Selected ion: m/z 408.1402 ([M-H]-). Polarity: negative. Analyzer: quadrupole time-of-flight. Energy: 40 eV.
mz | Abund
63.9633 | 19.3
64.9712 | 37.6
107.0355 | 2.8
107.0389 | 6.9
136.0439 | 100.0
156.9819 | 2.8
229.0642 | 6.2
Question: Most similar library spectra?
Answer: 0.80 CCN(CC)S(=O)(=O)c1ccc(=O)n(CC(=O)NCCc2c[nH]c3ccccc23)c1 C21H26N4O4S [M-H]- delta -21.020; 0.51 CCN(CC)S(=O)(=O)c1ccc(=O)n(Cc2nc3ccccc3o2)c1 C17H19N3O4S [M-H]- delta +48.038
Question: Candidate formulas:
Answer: C19H24FN3O4S (+0.8 ppm), C13H28N7O2PS2 (-2.1 ppm), C14H25ClFN7O2S (+2.9 ppm), C13H25Cl2N9O2 (-8.2 ppm), C22H20FN3O4 (+9.0 ppm); 148 CHNOPSFCl formulas within 10 ppm
Question: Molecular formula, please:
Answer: C19H24FN3O4S
Question: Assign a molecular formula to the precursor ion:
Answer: C19H23FN3O4S-
Question: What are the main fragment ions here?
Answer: 229.0642 C9H13N2O3S-, 136.0439 C4H10NO2S-, 64.9712 HO2S-, 63.9633 O2S-
Question: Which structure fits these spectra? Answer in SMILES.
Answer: CCN(CC)S(=O)(=O)c1ccc(=O)n(CC(=O)NCCc2ccc(F)cc2)c1
